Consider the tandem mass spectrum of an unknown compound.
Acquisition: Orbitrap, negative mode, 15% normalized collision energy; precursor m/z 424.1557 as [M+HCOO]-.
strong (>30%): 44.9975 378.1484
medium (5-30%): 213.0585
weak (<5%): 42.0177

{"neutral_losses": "CH2O2 (formic acid from the adduct) to 378.1484", "formula": "C18H23ClFN5O", "groups": "aniline nitrogen, urea, benzene ring, piperazine, pyrazole, aryl fluoride, aryl chloride", "smiles": "CC(C)Cn1cc(NC(=O)N2CCN(c3ccc(F)cc3Cl)CC2)cn1"}
